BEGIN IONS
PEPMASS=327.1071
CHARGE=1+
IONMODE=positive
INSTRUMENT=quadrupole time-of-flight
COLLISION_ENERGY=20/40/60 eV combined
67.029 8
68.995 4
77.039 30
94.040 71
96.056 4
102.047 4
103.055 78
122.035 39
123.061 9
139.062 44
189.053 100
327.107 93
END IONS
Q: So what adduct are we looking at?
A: [M+H]+
Q: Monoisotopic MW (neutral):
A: 326.0991
Q: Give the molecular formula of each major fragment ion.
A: 189.053 C9H8F3O+; 139.062 C5H7N4O+; 122.035 C5H4N3O+; 103.055 C8H7+; 96.056 C4H6N3+; 94.040 C4H4N3+; 77.039 C6H5+; 68.995 CF3+
Q: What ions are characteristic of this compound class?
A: 77.039 = phenyl
Q: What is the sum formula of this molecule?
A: C14H13F3N4O2
Q: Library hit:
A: 3-amino-N-{1-[4-(trifluoromethoxy)phenyl]ethyl}pyrazine-2-carboxamide
Q: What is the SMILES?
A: CC(NC(=O)c1nccnc1N)c1ccc(OC(F)(F)F)cc1
